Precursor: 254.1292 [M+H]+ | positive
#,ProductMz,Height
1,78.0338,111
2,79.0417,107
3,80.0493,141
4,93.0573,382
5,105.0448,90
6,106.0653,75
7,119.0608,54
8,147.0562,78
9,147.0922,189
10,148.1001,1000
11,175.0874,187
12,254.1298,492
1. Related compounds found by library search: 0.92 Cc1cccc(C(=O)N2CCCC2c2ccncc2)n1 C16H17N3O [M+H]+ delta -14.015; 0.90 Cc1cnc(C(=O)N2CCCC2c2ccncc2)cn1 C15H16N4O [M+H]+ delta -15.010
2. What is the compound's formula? C15H15N3O
3. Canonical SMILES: O=C(c1ccccn1)N1CCCC1c1ccncc1
4. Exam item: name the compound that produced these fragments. 4-[1-(pyridine-2-carbonyl)pyrrolidin-2-yl]pyridine
5. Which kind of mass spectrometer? Bruker timsTOF Pro 2
6. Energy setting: 20/40/60 eV combined
7. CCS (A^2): 160.0
